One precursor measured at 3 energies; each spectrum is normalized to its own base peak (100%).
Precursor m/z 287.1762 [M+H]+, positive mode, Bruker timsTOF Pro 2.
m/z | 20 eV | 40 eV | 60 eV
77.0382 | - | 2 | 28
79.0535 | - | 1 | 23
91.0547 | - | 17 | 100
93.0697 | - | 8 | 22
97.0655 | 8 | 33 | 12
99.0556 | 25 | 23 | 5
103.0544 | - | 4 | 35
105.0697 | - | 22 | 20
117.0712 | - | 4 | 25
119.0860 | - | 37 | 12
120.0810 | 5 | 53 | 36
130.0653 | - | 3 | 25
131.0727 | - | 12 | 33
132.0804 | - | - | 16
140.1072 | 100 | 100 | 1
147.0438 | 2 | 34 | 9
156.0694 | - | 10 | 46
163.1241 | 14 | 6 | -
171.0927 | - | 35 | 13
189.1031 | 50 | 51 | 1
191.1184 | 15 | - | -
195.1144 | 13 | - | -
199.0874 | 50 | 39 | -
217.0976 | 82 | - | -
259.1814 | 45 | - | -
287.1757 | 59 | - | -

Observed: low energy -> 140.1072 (C8H14NO+) base peak; high energy -> 91.0547 (C7H7+) base peak.
fragments: 259.1814 C16H23N2O+; 217.0976 C12H13N2O2+; 199.0874 C12H11N2O+; 195.1144 C10H15N2O2+; 191.1184 C11H15N2O+; 189.1031 C11H13N2O+; 171.0927 C11H11N2+; 163.1241 C10H15N2+
formula: C17H22N2O2
smiles: Cc1cccc(C2C(=O)NCCN2C(=O)CC2(C)CC2)c1
